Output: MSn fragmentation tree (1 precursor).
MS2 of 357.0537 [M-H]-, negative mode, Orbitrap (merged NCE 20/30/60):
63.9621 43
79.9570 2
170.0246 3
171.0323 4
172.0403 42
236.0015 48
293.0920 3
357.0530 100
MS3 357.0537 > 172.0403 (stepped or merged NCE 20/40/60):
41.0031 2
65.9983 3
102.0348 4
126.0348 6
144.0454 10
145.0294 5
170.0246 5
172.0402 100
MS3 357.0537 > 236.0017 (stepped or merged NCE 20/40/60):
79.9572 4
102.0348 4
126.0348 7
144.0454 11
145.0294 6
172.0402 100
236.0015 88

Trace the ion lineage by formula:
C17H13N2O5S- -(C7H7NO)-> C10H6NO4S-
{"formula": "C17H14N2O5S", "smiles": "Cc1ccc(O)c(N=Nc2c(O)cc(S(=O)(=O)O)c3ccccc23)c1", "name": "Calmagite"}
